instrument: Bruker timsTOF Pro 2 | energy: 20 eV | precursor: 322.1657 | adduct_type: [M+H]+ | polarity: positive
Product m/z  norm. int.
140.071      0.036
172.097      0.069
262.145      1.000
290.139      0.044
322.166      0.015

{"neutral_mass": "321.1576", "formula": "C17H23NO5", "fragments": "290.139 C16H20NO4+; 262.145 C15H20NO3+; 172.097 C8H14NO3+; 140.071 C7H10NO2+", "smiles": "c1(C(OC)C(=O)N2CCC(COC)(C(=O)O)CC2)ccccc1", "name": "1-(2-methoxy-2-phenylacetyl)-4-(methoxymethyl)piperidine-4-carboxylic acid"}
